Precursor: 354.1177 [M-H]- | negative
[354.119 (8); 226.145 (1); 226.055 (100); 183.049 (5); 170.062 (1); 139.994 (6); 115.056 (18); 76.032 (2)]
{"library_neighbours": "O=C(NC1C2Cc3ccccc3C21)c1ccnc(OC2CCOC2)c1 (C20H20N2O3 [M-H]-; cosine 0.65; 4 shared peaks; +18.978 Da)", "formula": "C20H21NO3S", "fragments": "226.055 C10H12NO3S-; 139.994 C6H4O2S-; 115.056 C9H7-", "smiles": "CC(C)S(=O)(=O)c1ccc(C(=O)NC2C3Cc4ccccc4C32)cc1", "instrument": "Bruker timsTOF Pro 2", "collision_energy": "20/40/60 eV combined", "ccs": "196.2"}
